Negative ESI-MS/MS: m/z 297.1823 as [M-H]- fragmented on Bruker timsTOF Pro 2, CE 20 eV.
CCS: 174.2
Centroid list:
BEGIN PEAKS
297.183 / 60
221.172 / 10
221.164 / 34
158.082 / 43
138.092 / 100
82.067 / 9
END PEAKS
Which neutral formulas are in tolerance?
C15H26N2O4 (+1.1 ppm), C12H27FN2O5 (-2.8 ppm), C16H27FN2S (+5.6 ppm), C15H29ClF2O (+7.0 ppm), C13H25F3N2O2 (+9.3 ppm); 16 CHNOPSFCl formulas within 10 ppm
Elemental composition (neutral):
C15H26N2O4
Precursor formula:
C15H25N2O4-
Write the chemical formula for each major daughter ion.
221.164 C13H21N2O-, 158.082 C7H12NO3-, 138.092 C8H12NO-, 82.067 C5H8N-
Groups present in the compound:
carboxylic acid, amide, methoxy, tertiary amine, piperidine, pyrrolidine
Can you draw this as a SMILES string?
C1CC(C)CCN1CC(=O)N1CCCC1(COC)C(=O)O
